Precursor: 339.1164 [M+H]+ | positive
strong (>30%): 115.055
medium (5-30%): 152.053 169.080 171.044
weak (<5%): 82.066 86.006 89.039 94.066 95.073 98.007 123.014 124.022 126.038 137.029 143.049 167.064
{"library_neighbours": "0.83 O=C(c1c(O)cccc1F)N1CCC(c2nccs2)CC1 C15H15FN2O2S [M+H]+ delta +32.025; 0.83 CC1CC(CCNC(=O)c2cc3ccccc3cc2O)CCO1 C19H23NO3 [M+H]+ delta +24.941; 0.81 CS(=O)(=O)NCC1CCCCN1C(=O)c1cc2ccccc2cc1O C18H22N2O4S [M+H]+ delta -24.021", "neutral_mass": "338.1089", "formula": "C19H18N2O2S", "fragments": "171.044 C11H7O2+, 169.080 C8H13N2S+, 152.053 C8H10NS+, 143.049 C10H7O+, 115.055 C9H7+", "smiles": "O=C(c1cc2ccccc2cc1O)N1CCC(c2nccs2)CC1", "name": "3-[4-(1,3-thiazol-2-yl)piperidine-1-carbonyl]naphthalen-2-ol", "instrument": "Bruker timsTOF Pro 2", "collision_energy": "60 eV", "ccs": "180.8"}
